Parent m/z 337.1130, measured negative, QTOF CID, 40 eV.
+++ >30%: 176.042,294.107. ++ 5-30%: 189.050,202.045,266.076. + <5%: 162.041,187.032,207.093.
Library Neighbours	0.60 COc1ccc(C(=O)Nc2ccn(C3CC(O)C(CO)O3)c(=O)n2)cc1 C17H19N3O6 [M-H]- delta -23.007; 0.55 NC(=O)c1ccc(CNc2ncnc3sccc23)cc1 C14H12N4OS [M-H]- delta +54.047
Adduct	[M-H]-
Candidate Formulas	C18H18N4OS (+0.4 ppm), C8H22ClF2N6O2P (+1.3 ppm), C10H17ClF2N8O (+6.2 ppm), C12H20F2N4O3S (-6.3 ppm); 69 CHNOPSFCl formulas within 10 ppm
Formula	C18H18N4OS
Fragments	294.107 C17H16N3S-; 202.045 C10H8N3S-; 176.042 C9H8N2S-
Smiles	NC(=O)C(Nc1ncnc2sc3c(c12)CCCC3)c1ccccc1
Name	2-phenyl-2-({8-thia-4,6-diazatricyclo[7.4.0.0,2,7]trideca-1(9),2,4,6-tetraen-3-yl}amino)acetamide
